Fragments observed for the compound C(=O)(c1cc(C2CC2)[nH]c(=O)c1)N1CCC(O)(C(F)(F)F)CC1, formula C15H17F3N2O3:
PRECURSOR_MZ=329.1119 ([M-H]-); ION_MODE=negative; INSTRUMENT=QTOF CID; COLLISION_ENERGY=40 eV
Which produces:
medium (5–30 %) | 68.996 [CF3-] / 134.060 [C8H8NO-] / 189.067 [C10H9N2O2-]
large (> 30 %) | 177.067 [C9H9N2O2-] / 259.110 [C14H15N2O3-]
Collision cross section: 179.9
